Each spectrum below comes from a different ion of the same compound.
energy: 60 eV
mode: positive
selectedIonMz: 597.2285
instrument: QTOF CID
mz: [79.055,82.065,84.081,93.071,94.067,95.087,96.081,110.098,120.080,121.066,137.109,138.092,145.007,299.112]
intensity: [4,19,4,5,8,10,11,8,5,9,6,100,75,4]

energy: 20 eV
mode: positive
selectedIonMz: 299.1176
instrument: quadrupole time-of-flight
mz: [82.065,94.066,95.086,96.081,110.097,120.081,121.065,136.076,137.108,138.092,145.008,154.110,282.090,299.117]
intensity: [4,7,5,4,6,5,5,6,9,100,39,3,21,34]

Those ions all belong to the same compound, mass 298.1106 from 597.2285 as [2M+H]+, 298.1103 from 299.1176 as [M+H]+.
- State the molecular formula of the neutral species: C12H18N4O3S
- Which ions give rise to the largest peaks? from the [2M+H]+ precursor, 145.007 C4H5N2O2S+, 138.092 C8H12NO+, 96.081 C6H10N+, 95.087 C7H11+, 82.065 C5H8N+
- Suggested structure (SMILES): Cn1cc(S(=O)(=O)NC2CCC(=O)NC23CCC3)cn1
